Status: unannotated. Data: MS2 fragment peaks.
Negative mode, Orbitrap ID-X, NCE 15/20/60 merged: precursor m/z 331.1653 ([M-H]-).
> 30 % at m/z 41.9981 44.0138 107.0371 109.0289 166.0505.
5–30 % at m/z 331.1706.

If [M-H]- is correct, the neutral compound is 331.1653 + 1.0073 = 332.1726 Da.
Searched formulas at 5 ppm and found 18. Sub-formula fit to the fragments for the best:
C12H25N6O3P 0.0 ppm, 100%
C13H25ClN6O2 -0.5 ppm, 100%
C11H21FN8O3 +1.5 ppm, 100%
C16H26F2N2OS -2.5 ppm, 87%
C18H24N2O4 -3.1 ppm, 100%
Rather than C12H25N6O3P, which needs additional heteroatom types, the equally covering C18H24N2O4 is selected (-3.1 ppm, RDBE 8).
Observed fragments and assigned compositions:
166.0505 C8H8NO3-, loss of C10H15NO
109.0289 C6H5O2-, loss of C12H18N2O2
107.0371 C6H5NO-, loss of C12H18NO3
44.0138 CH2NO-, loss of C17H21NO3
41.9981 CNO-, loss of C17H23NO3; cyanate
Record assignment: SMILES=CCCCOc1ccc(NC(=O)NCCC(O)c2ccoc2)cc1; formula=C18H24N2O4
